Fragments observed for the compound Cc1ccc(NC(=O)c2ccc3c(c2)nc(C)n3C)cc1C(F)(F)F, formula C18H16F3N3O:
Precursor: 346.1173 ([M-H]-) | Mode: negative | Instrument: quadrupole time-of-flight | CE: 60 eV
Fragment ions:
**S (>30%)** 115.030, 130.053 [C8H6N2-], 330.086 [C17H11F3N3O-]
**M (5-30%)** 131.063, 160.018, 160.021 [C9H3FNO-], 290.074 [C17H9FN3O-], 291.076
CCS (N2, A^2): 187.1
